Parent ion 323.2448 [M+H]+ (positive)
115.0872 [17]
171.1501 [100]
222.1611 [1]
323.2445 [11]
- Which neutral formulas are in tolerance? C17H30N4O2 (+2.0 ppm), C12H31ClN8 (+4.7 ppm), C16H34O6 (+6.2 ppm), C12H28F2N8 (-9.2 ppm), C15H29F3N4 (+9.6 ppm); 11 CHNOPSFCl formulas within 10 ppm
- Chemical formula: C17H30N4O2
- Precursor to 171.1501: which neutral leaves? C8H12N2O
- Double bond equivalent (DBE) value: 5
- Resolved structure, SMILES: CCN(CC(=O)NC(C)(C)C)CC1CCOC1c1ccnn1C
- Instrument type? Bruker timsTOF Pro 2
- Which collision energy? 20 eV
- Collision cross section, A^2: 179.7
